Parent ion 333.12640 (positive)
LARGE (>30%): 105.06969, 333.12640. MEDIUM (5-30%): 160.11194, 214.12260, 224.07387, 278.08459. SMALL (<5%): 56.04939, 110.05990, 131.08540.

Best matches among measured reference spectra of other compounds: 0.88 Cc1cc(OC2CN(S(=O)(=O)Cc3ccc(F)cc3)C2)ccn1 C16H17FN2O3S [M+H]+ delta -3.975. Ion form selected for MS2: [M+H]+. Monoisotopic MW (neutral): 332.1195. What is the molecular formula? C17H20N2O3S. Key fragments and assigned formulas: 224.07387 C11H14NO2S+, 110.05990 C6H8NO+, 105.06969 C8H9+. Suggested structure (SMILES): Cc1cc(OC2CN(S(=O)(=O)CCc3ccccc3)C2)ccn1. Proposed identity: 2-methyl-4-{[1-(2-phenylethanesulfonyl)azetidin-3-yl]oxy}pyridine. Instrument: Orbitrap ID-X. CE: NCE 20.
